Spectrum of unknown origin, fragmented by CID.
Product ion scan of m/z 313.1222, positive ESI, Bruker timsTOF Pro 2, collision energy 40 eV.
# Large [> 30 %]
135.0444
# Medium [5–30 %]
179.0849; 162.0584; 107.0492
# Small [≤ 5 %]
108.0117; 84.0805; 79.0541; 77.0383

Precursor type [M+H]+; M(neutral) = 313.1222 - 1.0073 = 312.1149 Da.
The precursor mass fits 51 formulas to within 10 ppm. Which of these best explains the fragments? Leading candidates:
C12H14F2N6O2 +0.9 ppm, 100%
C14H20N2O4S +1.7 ppm, 100%
C7H15ClF2N10 +3.7 ppm, 100%
The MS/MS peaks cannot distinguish C14H20N2O4S from C12H14F2N6O2. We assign C14H20N2O4S (+1.7 ppm error, RDBE 6).
Reading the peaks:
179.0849 C6H15N2O2S+, loss of C8H6O2
162.0584 C6H12NO2S+, loss of C8H9NO2
135.0444 C8H7O2+, loss of C6H14N2O2S
107.0492 C7H7O+, loss of C7H14N2O3S
84.0805 C5H10N+, loss of C9H11NO4S
77.0383 C6H5+, loss of C8H16N2O4S; phenyl
Matched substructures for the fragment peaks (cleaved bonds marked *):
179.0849 *NCC1CCN(S(C)(=O)=O)C1
162.0584 *CC1CCN(S(C)(=O)=O)C1
135.0444 *C(=O)c1ccc(C)cc1O
107.0492 *c1ccc(C)cc1O
Answer: C14H20N2O4S, Cc1ccc(C(=O)NCC2CCN(S(C)(=O)=O)C2)c(O)c1
